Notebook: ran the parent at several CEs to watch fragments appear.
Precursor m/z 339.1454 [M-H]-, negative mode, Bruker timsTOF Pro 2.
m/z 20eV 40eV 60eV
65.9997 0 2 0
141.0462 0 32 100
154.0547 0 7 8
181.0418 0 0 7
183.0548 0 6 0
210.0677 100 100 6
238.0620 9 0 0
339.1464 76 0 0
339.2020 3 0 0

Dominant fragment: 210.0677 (C12H8N3O-) at low energy, 141.0462 (C9H5N2-) at high energy.
Fragments	210.0677 C12H8N3O-; 141.0462 C9H5N2-
Formula	C18H20N4O3
Smiles	O(C)CC1CN(C(=O)CN2Cc3c(cnn3-c3ccccc3)C2=O)C1
